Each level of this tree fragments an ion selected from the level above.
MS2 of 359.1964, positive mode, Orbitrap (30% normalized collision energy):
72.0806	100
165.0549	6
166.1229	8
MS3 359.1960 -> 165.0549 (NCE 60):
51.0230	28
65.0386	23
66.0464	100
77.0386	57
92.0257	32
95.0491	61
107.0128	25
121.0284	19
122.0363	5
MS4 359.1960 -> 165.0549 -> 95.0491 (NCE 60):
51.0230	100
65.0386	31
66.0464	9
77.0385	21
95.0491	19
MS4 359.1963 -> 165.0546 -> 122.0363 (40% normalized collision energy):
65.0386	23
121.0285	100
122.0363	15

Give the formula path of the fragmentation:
C20H27N2O4+ -(C11H18N2O)-> C9H9O3+ -(C3H2O2)-> C6H7O+
C20H27N2O4+ -(C11H18N2O)-> C9H9O3+ -(C2H3O)-> C7H6O2+
1. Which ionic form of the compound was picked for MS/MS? [M+H]+
2. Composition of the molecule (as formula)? C20H26N2O4
3. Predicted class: Benzene and substituted derivatives / Benzoic acids and derivatives
4. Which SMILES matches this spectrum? O(CCN(C)C)c1ccc(CNC(=O)c2ccc(OC)c(OC)c2)cc1
5. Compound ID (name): Itopride
